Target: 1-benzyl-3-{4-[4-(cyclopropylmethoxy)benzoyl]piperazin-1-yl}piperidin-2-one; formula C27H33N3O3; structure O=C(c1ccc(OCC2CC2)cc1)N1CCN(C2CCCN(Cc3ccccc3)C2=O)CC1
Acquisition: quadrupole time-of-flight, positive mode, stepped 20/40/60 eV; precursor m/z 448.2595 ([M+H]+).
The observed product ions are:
{"m_z": [91.054, 93.034, 121.029, 160.112, 175.076, 272.176, 448.261],
 "ab": [3, 6, 100, 5, 23, 2, 42],
 "annotation": ["C7H7+", "C6H5O+", "C7H5O2+", "C11H14N+", "C11H11O2+", "C16H22N3O+", "C27H34N3O3+"]}
CCS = 227.2
